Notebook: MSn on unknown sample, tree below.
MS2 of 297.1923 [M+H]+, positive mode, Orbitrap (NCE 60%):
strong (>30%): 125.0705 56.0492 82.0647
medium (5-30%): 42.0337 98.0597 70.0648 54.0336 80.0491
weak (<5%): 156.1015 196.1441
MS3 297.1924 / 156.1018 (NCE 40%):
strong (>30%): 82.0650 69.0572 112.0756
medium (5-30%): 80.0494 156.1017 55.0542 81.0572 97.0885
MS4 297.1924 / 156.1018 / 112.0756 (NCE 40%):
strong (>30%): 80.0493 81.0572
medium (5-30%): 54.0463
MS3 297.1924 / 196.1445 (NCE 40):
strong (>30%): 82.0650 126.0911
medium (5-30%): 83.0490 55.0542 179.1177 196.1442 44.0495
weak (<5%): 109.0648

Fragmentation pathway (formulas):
C14H25N4O3+, minus C6H11N3O gives C8H14NO2+, minus C2H4O gives C6H10NO+
C14H25N4O3+, minus C4H7NO2 gives C10H18N3O+
formula: C14H24N4O3
smiles: CON1CCC(CC(=O)NC(C)c2nn(C)cc2O)CC1
